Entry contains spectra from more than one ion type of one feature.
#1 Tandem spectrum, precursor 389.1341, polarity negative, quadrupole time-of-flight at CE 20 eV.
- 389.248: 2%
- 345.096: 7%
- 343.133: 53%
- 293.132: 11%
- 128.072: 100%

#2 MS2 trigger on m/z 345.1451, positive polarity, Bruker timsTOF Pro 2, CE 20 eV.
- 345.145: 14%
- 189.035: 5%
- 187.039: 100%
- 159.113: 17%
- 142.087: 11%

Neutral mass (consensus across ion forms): 344.1359 from 389.1341 as [M+HCOO]-; 344.1378 from 345.1451 as [M+H]+
1. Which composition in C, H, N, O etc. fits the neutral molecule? C16H22F2N2O2S
2. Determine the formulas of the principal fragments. from the [M+H]+ precursor, 187.039 C9H9F2S+, 159.113 C7H15N2O2+, 142.087 C7H12NO2+
3. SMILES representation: CC(NCC1(C(N)=O)CCOCC1)c1ccc(SC(F)F)cc1
